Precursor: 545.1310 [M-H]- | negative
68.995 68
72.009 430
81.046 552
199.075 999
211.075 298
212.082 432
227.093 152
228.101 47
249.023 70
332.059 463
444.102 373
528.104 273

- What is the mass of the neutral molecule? 546.1394
- What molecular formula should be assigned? C25H22ClF3N6O3
- Annotate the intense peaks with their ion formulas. 528.104 C25H18ClF3N5O3-, 227.093 C12H11N4O-, 212.082 C12H10N3O-, 81.046 C4H5N2-, 72.009 C2H2NO2-
- In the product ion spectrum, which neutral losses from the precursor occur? H3N (ammonia) to 528.104
- Name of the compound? Telotristat
- Which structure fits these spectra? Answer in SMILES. Cc1ccn(-c2cc(Cl)ccc2C(Oc2cc(-c3ccc(CC(N)C(=O)O)cc3)nc(N)n2)C(F)(F)F)n1
- Instrument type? Orbitrap ID-X
- CE: NCE 30%
